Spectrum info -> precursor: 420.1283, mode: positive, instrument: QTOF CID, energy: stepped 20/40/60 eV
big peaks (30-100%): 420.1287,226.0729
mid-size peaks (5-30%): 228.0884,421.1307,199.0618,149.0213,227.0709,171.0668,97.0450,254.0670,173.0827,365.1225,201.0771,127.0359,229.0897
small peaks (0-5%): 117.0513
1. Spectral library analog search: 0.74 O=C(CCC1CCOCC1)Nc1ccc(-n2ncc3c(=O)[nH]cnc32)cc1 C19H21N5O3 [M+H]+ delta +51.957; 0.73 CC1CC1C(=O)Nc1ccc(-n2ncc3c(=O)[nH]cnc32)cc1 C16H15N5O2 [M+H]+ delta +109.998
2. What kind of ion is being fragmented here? [M+H]+
3. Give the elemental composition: C19H16F3N5O3
4. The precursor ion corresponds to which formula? C19H17F3N5O3+
5. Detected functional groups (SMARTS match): amide, benzene ring, pyrazole, pyrimidine, trifluoromethyl
6. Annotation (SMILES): O=C(Nc1ccc(-n2ncc3c(=O)[nH]cnc32)cc1)C1C2CCC(O2)C1C(F)(F)F
